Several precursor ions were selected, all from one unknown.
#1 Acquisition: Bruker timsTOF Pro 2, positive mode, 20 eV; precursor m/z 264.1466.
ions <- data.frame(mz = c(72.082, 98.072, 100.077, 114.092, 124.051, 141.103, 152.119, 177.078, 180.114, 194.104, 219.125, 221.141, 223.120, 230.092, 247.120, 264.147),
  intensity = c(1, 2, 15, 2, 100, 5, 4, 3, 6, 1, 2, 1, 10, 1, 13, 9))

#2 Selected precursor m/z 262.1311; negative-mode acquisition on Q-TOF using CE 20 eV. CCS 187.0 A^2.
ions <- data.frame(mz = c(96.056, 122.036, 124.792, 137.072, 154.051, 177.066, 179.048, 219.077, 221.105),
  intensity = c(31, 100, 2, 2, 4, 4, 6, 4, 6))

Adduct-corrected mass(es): 263.1393 from 264.1466 as [M+H]+, 263.1384 from 262.1311 as [M-H]-.
Provide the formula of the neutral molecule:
C12H17N5O2
Interpreted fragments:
from the [M-H]- precursor, 219.077 C9H9N5O2-; 122.036 C5H4N3O-; 96.056 C4H6N3-
Inferred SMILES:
Cc1cc(NC(=O)Nc2c(C)noc2C(C)C)[nH]n1
